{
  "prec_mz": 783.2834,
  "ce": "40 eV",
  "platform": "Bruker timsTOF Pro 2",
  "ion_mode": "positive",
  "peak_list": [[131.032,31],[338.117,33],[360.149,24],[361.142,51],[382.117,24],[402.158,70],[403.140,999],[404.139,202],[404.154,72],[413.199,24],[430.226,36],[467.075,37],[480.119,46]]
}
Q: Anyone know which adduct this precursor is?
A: [2M+Na]+
Q: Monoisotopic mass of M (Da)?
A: 380.1485
Q: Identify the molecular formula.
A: C20H20N4O4
Q: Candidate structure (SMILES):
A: COc1ccc(NC(C)=O)cc1NC(=O)Cc1nn(C)c(=O)c2ccccc12
